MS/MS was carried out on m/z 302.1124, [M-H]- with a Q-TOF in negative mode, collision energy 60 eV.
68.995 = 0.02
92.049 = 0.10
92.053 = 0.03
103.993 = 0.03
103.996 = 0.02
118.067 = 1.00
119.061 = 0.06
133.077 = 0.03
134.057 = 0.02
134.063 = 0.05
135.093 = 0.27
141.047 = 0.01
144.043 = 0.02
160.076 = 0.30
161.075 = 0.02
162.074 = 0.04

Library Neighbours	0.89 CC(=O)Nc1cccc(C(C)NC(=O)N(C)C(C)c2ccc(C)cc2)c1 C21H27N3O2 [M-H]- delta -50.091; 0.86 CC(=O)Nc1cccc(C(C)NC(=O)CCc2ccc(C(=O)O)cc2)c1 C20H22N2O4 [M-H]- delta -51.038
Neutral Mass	303.1195
Formula	C13H16F3N3O2
Precursor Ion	C13H15F3N3O2-
Fragments	160.076 C10H10NO-, 135.093 C8H11N2-, 118.067 C8H8N-, 92.049 C6H6N-
Smiles	CC(=O)Nc1cccc(C(C)NC(=O)NCC(F)(F)F)c1
